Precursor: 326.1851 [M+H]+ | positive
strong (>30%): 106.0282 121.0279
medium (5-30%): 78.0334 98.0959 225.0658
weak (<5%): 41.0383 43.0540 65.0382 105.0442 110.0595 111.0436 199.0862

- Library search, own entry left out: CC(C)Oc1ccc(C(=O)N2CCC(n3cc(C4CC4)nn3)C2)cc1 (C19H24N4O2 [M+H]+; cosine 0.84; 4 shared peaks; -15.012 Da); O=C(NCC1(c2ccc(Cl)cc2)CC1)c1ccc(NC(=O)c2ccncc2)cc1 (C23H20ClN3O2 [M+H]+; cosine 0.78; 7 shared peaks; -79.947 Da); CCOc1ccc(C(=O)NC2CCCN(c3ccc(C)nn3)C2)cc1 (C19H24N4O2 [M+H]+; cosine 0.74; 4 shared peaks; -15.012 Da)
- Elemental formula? C19H23N3O2
- Fragment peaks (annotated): 225.0658 C13H9N2O2+; 106.0282 C6H4NO+; 98.0959 C6H12N+; 78.0334 C5H4N+
- In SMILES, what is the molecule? CCCN(CCC)C(=O)c1ccc(NC(=O)c2ccncc2)cc1
- Which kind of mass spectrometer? Orbitrap ID-X
- CE: 60% (normalized)
